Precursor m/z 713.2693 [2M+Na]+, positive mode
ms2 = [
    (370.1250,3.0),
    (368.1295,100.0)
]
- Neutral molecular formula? C19H23NO3S
- MS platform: Bruker timsTOF Pro 2
- Collision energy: 40 eV
- CCS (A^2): 263.5
